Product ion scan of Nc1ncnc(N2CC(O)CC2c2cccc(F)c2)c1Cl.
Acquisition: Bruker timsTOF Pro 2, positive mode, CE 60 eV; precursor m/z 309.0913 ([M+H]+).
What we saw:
87.9954 12
95.0483 22
100.9905 6
115.0066 16
123.0672 10
127.0554 28
129.0099 100
143.0018 16
145.0464 7 C10H6F+
146.0539 44 C10H7F+
157.0287 7
158.0385 31
184.0566 15
185.0641 10
210.0599 8
211.0668 7
